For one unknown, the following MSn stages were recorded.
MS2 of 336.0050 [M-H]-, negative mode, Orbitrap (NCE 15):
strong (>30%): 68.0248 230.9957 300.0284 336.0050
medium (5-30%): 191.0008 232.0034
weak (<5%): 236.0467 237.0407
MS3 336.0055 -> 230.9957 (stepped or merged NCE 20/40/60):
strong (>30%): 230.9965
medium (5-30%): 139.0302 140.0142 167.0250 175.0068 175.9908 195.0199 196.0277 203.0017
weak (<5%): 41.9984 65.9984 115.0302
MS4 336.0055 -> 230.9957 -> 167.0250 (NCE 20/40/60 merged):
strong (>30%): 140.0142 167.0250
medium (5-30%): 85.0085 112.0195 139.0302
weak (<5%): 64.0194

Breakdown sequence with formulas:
C13H8Cl2N5O2- -(C2H4ClN3)-> C11H4ClN2O2-
Question: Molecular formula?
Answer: C13H9Cl2N5O2
Question: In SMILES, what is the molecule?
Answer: c1ccc(Cl)c(-c2noc(C)c2C(=O)Nn2cnnc2)c1Cl
